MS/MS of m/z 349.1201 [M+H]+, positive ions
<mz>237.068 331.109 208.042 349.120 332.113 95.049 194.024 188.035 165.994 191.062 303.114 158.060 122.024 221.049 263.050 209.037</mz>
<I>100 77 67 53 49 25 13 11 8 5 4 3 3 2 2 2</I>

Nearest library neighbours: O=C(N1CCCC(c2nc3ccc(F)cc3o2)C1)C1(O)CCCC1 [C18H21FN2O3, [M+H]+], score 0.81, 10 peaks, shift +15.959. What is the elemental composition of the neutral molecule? C15H19F3N2O2S. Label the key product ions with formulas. 331.109 C15H18F3N2OS+; 303.114 C14H18F3N2S+; 237.068 C11H13N2O2S+; 208.042 C10H10NO2S+; 165.994 C5H3F3NS+; 95.049 C6H7O+. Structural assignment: O=C(N1CCCC(c2nc(C(F)(F)F)cs2)C1)C1(O)CCCC1. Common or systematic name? 1-{3-[4-(trifluoromethyl)-1,3-thiazol-2-yl]piperidine-1-carbonyl}cyclopentan-1-ol. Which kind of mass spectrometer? Bruker timsTOF Pro 2. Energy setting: 20/40/60 eV combined. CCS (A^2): 185.0.
